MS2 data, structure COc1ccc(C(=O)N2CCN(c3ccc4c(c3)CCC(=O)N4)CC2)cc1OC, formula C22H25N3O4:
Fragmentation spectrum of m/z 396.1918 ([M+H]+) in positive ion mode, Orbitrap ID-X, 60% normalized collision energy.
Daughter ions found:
peak;mass;Height
1;53.0384;2
2;66.0461;5
3;77.0382;4
4;79.0539;16
5;81.0695;3
6;94.0410;9
7;95.0488;14
8;105.0443;2
9;109.0644;9
10;121.0280;2
11;122.0359;13
12;137.0594;7
13;155.0699;31
14;165.0543;100
15;173.0708;5
